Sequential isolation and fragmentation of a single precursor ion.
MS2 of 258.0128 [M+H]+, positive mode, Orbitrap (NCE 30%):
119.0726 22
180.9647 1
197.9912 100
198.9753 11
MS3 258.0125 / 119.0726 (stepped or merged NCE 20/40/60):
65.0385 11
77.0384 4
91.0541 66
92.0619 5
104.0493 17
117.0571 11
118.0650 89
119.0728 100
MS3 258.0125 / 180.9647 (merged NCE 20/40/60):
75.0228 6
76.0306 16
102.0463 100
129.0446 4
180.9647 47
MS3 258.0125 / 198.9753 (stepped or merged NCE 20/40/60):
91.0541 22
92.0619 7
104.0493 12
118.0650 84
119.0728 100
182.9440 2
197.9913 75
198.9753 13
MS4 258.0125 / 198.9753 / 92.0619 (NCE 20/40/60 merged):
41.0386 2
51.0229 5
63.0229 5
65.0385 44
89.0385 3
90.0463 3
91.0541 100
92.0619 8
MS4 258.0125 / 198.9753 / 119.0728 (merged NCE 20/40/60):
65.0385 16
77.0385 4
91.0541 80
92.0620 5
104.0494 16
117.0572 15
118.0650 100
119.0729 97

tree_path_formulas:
C10H13BrNO2+, minus C2H4BrO2 gives C8H9N+
C10H13BrNO2+, minus C2H7NO2 gives C8H6Br+
C10H13BrNO2+, minus C2H5NO gives C8H8BrO+, minus CBrO gives C7H8+
Q: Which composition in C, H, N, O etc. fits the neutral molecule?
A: C10H12BrNO2
Q: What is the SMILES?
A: COC(=O)C(N)Cc1ccc(Br)cc1
